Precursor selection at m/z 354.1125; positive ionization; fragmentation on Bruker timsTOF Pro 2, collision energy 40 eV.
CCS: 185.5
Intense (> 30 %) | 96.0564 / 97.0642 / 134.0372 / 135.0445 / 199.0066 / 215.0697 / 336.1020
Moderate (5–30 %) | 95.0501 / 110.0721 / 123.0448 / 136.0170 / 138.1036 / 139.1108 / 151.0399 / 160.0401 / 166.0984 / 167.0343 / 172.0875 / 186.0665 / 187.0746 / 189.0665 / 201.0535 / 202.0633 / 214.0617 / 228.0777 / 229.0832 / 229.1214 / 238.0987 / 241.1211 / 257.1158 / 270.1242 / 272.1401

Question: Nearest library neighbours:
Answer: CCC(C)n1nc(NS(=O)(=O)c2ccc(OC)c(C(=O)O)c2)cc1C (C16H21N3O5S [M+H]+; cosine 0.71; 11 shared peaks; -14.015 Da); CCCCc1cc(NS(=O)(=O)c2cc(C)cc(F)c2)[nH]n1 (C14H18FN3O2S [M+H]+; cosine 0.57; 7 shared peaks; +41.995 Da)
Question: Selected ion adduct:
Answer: [M+H]+
Question: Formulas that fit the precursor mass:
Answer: C15H19N3O5S (+1.9 ppm), C15H16FN3O6 (+8.2 ppm), C10H17F2N7O3S (-8.3 ppm); 93 CHNOPSFCl formulas within 10 ppm
Question: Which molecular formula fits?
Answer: C15H19N3O5S
Question: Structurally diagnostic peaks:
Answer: 135.0445 = methylenedioxybenzyl or methoxybenzoyl
Question: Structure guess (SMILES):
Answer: O=C(O)c1cc(S(=O)(=O)Nc2cc(CCCC)n[nH]2)ccc1OC
